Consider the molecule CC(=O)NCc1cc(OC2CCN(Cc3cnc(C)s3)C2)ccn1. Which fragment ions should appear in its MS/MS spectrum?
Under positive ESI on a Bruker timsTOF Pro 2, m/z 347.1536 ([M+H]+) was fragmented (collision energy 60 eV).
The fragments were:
+++ 30-100%: 112.0219 [C5H6NS+]. ++ 5-30%: 70.9956 108.0448 [C6H6NO+] 125.0715 [C6H9N2O+]. + 0-5%: 70.0660 [C4H8N+].
CCS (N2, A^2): 174.4
